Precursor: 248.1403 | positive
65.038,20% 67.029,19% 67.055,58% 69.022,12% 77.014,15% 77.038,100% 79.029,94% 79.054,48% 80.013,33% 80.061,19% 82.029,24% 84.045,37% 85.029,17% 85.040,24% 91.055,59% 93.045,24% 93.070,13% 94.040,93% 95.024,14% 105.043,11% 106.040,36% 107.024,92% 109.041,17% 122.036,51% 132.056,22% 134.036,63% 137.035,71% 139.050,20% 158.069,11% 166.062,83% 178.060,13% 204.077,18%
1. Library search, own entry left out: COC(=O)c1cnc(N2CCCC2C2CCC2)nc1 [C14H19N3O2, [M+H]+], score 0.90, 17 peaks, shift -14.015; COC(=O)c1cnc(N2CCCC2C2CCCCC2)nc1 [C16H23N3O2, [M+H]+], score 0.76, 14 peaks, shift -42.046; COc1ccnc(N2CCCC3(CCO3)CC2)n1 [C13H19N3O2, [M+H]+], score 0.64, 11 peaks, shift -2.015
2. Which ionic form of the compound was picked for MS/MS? [M+H]+
3. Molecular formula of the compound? C13H17N3O2
4. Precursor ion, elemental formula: C13H18N3O2+
5. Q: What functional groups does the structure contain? ester; methoxy; pyrrolidine; pyrimidine
6. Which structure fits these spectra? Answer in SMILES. COC(=O)c1cnc(N2CCCC23CCC3)nc1
7. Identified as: methyl 2-{5-azaspiro[3.4]octan-5-yl}pyrimidine-5-carboxylate
8. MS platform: Bruker timsTOF Pro 2
9. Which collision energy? 60 eV
10. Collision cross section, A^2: 156.6
